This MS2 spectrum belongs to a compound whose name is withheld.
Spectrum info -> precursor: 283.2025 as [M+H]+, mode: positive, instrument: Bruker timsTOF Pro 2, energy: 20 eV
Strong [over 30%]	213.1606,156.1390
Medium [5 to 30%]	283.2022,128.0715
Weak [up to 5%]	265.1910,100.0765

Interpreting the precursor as [M+H]+ gives M = 283.2025 - 1.0073, i.e. 282.1952 Da.
Mass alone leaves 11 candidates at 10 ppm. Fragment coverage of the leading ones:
C8H26N8OS +0.7 ppm, 94%
C15H26N2O3 +3.1 ppm, 100%
C9H27N6O2P +6.8 ppm, 94%
No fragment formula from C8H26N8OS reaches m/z 128.0715, yet C15H26N2O3 explains it as C6H10NO2+.
Chosen: C15H26N2O3. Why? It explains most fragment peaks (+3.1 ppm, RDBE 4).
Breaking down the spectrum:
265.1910 C15H25N2O2+, loss of water (H2O)
213.1606 C11H21N2O2+, loss of C4H6O
156.1390 C9H18NO+, loss of C6H9NO2
128.0715 C6H10NO2+, loss of C9H17NO
100.0765 C5H10NO+, loss of C10H17NO2
Substructures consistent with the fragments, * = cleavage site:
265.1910 *CCN(CC1(C*)CCCC1)C(=O)CNC(=O)CCC
213.1606 *NCC(=O)N1CCOCC2(CCCC2)C1
156.1390 *N1CCOCC2(CCCC2)C1
128.0715 *C(=O)CNC(=O)CCC
Confirmed: CCCC(=O)NCC(=O)N1CCOCC2(CCCC2)C1 (C15H26N2O3).
Caveat: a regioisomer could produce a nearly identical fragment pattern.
